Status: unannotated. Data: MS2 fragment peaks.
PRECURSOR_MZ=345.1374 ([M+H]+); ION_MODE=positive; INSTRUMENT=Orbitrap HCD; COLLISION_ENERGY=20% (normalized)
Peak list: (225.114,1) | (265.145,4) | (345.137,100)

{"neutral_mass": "344.1307", "precursor_ion": "C17H21N4O2S+", "formula": "C17H20N4O2S", "smiles": "CS(=O)(=O)C1CCN(c2nc(-c3cccnc3)nc3c2CCC3)C1"}
